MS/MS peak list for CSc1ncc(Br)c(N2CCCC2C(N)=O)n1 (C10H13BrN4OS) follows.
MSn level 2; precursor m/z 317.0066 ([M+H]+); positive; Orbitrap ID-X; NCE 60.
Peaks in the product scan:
    118.052 / 0.04
    119.060 / 0.13
    120.068 / 0.04
    144.055 / 0.08
    145.063 / 0.11
    165.048 / 0.04
    171.975 / 0.03
    177.048 / 0.03
    178.043 / 0.21
    192.059 / 0.12
    198.986 / 0.10
    202.927 / 0.15
    210.069 / 0.03
    219.954 / 0.03
    223.982 / 0.03
    229.938 / 0.07
    242.958 / 0.03
    244.974 / 0.05
    254.958 / 0.05
    271.985 / 1.00
